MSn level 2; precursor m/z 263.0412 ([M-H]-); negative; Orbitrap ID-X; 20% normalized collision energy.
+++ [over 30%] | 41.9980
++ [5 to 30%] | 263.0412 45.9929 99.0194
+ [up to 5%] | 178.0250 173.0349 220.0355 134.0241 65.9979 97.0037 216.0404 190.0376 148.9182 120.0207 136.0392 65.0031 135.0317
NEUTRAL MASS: 264.0495
PRECURSOR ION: C10H7N4O5-
FRAGMENTS: 99.0194 C3H3N2O2-; 45.9929 NO2-; 41.9980 CNO-
DIAGNOSTIC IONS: 41.9980 = cyanate
FORMULA: C10H8N4O5
RDBE: 9
GROUPS: imide, nitro, urea, furan
SMILES: O=C1CN(N=CC=Cc2ccc([N+](=O)[O-])o2)C(=O)N1
NAME: Furagin
